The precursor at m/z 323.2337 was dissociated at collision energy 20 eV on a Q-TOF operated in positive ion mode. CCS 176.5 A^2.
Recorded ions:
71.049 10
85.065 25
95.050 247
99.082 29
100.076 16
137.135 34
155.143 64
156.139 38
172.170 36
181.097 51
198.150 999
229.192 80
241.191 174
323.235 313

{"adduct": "[M+H]+", "neutral_mass": "322.2256", "precursor_ion": "C18H31N2O3+", "fragments": "241.191 C13H25N2O2+; 198.150 C11H20NO2+; 95.050 C6H7O+", "formula": "C18H30N2O3", "rdbe": "5", "groups": "urea; furan", "smiles": "Cc1ccc(CN(C)C(=O)NCC2CCCOC2C(C)(C)C)o1"}
